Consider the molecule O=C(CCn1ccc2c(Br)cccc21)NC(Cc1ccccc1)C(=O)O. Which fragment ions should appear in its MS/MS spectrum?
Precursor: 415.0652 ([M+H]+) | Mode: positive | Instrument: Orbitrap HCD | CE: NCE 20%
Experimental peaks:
(415.0657 : 18) = C20H20BrN2O3+
(369.0599 : 71) = C19H18BrN2O+
(336.1470 : 4) = C20H20N2O3+
(249.9862 : 37) = C11H9BrNO+
(207.9759 : 63) = C9H7BrN+
(166.0864 : 100) = C9H12NO2+
(120.0808 : 93) = C8H10N+
(119.0856 : 11)
